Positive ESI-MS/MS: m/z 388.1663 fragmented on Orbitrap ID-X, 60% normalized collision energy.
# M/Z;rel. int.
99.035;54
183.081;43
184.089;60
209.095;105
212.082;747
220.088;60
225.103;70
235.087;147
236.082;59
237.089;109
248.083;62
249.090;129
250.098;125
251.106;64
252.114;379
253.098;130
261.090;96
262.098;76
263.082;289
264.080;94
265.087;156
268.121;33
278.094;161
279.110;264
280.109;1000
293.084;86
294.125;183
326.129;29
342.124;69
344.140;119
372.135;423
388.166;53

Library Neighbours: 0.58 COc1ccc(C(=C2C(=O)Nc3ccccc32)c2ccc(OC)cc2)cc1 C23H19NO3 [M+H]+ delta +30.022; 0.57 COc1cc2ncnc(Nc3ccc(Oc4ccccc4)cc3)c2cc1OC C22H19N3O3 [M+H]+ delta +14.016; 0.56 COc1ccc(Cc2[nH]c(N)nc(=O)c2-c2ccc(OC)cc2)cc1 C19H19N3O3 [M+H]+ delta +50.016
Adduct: [M+H]+
Formula: C23H21N3O3
Rdbe: 15
Name: APS-2-79
Smiles: COc1cc2ncnc(Nc3ccc(Oc4ccccc4)cc3C)c2cc1OC
